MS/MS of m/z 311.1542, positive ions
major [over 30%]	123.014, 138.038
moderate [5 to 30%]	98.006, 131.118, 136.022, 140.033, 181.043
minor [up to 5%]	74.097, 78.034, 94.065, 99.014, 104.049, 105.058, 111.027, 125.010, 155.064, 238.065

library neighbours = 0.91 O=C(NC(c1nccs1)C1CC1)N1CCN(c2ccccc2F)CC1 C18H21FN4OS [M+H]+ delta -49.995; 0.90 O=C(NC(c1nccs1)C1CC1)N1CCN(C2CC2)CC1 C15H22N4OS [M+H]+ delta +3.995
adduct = [M+H]+
formula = C14H22N4O2S
fragments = 181.043 C8H9N2OS+; 155.064 C7H11N2S+; 138.038 C7H8NS+; 136.022 C7H6NS+; 131.118 C6H15N2O+; 123.014 C6H5NS+; 98.006 C4H4NS+; 74.097 C4H12N+
rdbe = 6
smiles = CC(C)CNC(=O)CNC(=O)NC(c1nccs1)C1CC1
instrument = Bruker timsTOF Pro 2
collision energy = stepped 20/40/60 eV
ccs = 175.0
